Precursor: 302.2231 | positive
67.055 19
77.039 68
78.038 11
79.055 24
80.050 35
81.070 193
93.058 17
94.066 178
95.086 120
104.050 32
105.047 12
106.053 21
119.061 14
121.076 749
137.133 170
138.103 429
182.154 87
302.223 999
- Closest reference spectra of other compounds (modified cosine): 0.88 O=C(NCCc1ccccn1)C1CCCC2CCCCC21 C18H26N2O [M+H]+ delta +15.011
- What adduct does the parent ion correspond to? [M+H]+
- If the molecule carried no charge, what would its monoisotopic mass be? 301.2154
- Which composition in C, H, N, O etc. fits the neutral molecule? C18H27N3O
- Label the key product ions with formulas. 138.103 C7H12N3+, 121.076 C7H9N2+, 81.070 C6H9+
- Structure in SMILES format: O=C(NC1CCc2[nH]ncc2C1)C1CCCC2CCCCC21
- MS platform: Bruker timsTOF Pro 2
- Energy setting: stepped 20/40/60 eV
- Collision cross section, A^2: 177.8
